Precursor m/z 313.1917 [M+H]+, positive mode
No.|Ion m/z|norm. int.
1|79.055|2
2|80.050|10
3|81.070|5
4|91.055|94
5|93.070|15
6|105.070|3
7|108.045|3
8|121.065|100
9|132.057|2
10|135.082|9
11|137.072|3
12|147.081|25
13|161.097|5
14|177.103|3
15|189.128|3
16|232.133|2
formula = C19H24N2O2
fragments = 147.081 C10H11O+; 121.065 C8H9O+; 93.070 C7H9+; 91.055 C7H7+; 80.050 C5H6N+
diagnostic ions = 91.055 = benzyl/tropylium
groups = amide; methoxy; nitrile; benzene ring; piperidine
smiles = O(C)c1ccccc1CC1CCCN(C(=O)C2(C#N)CCC2)C1
instrument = Bruker timsTOF Pro 2
collision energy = 40 eV
ccs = 172.5
